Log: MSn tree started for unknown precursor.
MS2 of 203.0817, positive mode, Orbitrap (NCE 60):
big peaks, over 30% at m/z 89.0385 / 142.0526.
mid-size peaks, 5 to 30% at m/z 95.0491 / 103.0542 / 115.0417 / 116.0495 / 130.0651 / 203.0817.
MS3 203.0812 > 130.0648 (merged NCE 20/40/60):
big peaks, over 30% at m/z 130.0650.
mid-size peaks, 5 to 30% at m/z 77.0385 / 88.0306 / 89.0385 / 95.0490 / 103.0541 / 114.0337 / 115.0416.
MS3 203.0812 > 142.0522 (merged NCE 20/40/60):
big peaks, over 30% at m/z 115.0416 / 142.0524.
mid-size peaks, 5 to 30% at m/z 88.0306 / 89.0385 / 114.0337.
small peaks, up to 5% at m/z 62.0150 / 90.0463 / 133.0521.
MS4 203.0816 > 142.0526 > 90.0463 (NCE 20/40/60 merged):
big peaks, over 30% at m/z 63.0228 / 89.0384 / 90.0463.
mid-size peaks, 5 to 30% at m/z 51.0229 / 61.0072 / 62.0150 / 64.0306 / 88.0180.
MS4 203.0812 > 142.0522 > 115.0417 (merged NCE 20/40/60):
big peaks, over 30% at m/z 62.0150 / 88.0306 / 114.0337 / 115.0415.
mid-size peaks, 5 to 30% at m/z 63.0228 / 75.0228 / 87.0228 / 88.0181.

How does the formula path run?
C11H11N2O2+ -(C2H5O2)-> C9H6N2+ -(C2N2)-> C7H6+
C11H11N2O2+ -(C2H5O2)-> C9H6N2+ -(CHN)-> C8H5N+
adduct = [M+H]+
formula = C11H10N2O2
smiles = Cc1cc(C(=O)O)nn1-c1ccccc1
